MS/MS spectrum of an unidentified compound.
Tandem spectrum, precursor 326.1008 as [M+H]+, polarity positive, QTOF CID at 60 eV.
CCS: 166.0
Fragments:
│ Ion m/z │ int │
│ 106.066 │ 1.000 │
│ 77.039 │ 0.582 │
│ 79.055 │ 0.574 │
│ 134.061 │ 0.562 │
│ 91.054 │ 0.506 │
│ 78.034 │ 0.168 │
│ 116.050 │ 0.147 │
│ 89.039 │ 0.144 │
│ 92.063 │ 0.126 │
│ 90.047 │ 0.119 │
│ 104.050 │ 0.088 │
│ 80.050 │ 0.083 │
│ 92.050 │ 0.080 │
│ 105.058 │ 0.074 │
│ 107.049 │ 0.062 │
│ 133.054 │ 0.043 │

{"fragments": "116.050 C8H6N+; 106.066 C7H8N+; 91.054 C7H7+; 79.055 C6H7+; 77.039 C6H5+", "diagnostic_ions": "91.054 = benzyl/tropylium, 77.039 = phenyl", "formula": "C16H14F3NO3", "name": "3-{[2-(2,2,2-trifluoroethoxy)phenoxy]methyl}benzamide", "smiles": "FC(F)(F)COc1ccccc1OCc1cccc(C(N)=O)c1"}
